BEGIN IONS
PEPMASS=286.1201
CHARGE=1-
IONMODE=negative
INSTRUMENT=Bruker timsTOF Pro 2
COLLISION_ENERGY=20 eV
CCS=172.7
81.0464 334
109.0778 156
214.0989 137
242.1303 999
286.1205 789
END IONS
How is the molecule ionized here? [M-H]-. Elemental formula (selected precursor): C15H16N3O3-. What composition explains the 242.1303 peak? C14H16N3O-. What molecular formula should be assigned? C15H17N3O3. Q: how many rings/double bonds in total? 9. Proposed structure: CCn1nc(C)cc1C(=O)Nc1ccc(C)cc1C(=O)O.
